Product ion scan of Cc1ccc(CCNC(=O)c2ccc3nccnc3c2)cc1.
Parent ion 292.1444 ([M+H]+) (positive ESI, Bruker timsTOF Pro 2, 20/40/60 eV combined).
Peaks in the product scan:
[77.040, 0.04]
[91.056, 0.21]
[102.035, 0.11]
[103.055, 0.06]
[104.063, 0.05]
[115.055, 0.04]
[117.071, 0.12]
[119.087, 0.51]
[129.046, 0.34]
[157.041, 1.00]
[292.145, 0.17]
CCS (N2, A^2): 169.9
